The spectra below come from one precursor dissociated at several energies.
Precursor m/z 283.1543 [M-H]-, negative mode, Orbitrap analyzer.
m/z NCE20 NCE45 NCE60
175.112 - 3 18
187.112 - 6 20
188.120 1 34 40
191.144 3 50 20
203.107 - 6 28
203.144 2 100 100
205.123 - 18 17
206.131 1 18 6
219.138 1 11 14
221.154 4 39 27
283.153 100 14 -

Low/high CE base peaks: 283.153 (C15H23O5-) / 203.144 (C14H19O-).
1. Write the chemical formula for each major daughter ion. 221.154 C14H21O2-; 219.138 C14H19O2-; 206.131 C13H18O2-; 205.123 C13H17O2-; 203.144 C14H19O-; 203.107 C13H15O2-; 191.144 C13H19O-; 188.120 C13H16O-
2. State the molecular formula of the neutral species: C15H24O5
3. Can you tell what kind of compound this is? Organic acids and derivatives > Hydroxy acids and derivatives > Alpha hydroxy acids and derivatives
4. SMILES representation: CC1(C)CCCC2(C)C1C(O)C=C(CO)C2(O)C(=O)O
